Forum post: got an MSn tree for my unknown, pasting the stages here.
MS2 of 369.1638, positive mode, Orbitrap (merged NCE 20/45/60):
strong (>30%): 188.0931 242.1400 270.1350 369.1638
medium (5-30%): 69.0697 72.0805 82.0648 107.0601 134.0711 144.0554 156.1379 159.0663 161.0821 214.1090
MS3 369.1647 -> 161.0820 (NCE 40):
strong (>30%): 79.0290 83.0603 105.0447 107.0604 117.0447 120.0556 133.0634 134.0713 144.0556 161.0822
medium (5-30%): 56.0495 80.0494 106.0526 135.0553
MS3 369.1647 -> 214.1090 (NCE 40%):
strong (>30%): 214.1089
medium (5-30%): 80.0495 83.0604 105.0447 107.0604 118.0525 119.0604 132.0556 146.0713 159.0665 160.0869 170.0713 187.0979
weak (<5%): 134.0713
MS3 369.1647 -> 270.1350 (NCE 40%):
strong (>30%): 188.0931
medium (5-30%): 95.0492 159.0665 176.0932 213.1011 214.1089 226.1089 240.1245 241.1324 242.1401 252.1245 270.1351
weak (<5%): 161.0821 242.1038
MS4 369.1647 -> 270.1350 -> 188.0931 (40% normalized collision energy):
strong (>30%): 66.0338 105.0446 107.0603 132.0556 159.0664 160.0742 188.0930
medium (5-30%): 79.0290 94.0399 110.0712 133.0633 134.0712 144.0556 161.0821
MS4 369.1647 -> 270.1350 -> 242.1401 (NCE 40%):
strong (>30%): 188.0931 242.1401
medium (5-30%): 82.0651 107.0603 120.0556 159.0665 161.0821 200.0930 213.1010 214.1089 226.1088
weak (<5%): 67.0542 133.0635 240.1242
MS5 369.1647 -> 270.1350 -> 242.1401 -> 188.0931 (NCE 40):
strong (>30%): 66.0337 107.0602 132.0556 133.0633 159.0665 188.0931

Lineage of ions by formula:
C16H20F3N6O+ -(C8H11F3N2O)-> C8H9N4+
C16H20F3N6O+ -(C5H8F3NO)-> C11H12N5+
C16H20F3N6O+ -(C2H4F3N)-> C14H16N5O+ -(C5H6O)-> C9H10N5+
C16H20F3N6O+ -(C2H4F3N)-> C14H16N5O+ -(CO)-> C13H16N5+ -(C4H6)-> C9H10N5+
So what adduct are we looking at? [M+H]+. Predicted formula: C16H19F3N6O. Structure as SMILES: Cn1nccc1-c1ccc(N2CCC(C(=O)NCC(F)(F)F)CC2)nn1.
